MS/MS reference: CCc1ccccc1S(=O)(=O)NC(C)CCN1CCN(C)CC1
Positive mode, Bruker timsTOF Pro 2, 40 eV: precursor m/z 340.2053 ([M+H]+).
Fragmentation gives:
-----
340.2068 : 0.55
212.0749 : 0.45
169.0326 : 0.60
155.1552 : 0.17
113.1083 : 0.96
105.0708 : 1.00
98.0846 : 0.17
70.0662 : 0.25
-----
CCS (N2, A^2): 177.7
